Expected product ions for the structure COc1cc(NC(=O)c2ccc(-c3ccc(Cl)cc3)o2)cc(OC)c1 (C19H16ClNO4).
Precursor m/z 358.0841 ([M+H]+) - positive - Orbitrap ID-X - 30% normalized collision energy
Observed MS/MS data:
Small peaks (below 5%): 358.084 [C19H17ClNO4+],125.060 [C7H9O2+],143.049 [C10H7O+],122.036,149.015 [C9H6Cl+] | Mid-size peaks (5-30%): 144.057,152.071 [C8H10NO2+],151.031 [C9H8Cl+],198.076 | Big peaks (above 30% of base peak): 155.070,179.026 [C10H8ClO+],180.066 [C9H10NO3+],205.005 [C11H6ClO2+]
